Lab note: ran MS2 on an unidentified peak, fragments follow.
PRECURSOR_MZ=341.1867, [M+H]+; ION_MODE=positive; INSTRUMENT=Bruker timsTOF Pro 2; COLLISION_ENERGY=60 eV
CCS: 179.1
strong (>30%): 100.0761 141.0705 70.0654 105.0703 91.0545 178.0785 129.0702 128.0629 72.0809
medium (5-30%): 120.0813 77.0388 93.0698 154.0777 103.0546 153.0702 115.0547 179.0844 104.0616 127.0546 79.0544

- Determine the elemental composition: C20H24N2O3
- Structure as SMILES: O(Cc1ccccc1CNC(=O)C1CN(C)CCO1)c1ccccc1
- So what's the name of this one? 4-methyl-N-{[2-(phenoxymethyl)phenyl]methyl}morpholine-2-carboxamide
